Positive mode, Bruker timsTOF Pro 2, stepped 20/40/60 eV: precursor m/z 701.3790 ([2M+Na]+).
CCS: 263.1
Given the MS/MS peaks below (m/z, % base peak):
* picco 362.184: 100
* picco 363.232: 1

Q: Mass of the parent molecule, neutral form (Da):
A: 339.1947
Q: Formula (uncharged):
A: C20H25N3O2
